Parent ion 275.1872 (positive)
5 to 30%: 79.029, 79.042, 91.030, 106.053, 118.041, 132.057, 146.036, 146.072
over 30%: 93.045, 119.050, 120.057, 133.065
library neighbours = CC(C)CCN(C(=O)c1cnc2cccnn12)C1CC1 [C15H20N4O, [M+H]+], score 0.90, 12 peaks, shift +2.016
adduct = [M+H]+
neutral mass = 274.1794
formula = C15H22N4O
fragments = 146.036 C7H4N3O+; 120.057 C6H6N3+; 79.042 C5H5N+
rdbe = 7
smiles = n1cc(C(=O)N(CCCC)CCCC)n2ncccc12
name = N,N-dibutylimidazo[1,2-b]pyridazine-3-carboxamide
instrument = Bruker timsTOF Pro 2
collision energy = 60 eV
ccs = 172.1
